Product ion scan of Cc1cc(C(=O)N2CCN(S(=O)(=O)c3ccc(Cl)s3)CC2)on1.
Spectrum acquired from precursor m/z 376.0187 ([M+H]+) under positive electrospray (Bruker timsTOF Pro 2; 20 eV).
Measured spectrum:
110.024 3% "C5H4NO2+", 144.950 6%, 180.918 21% "C4H2ClO2S2+", 194.094 100% "C9H12N3O2+", 258.055 23% "C9H12N3O4S+", 376.020 80% "C13H15ClN3O4S2+"
Ion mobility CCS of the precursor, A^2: 182.8
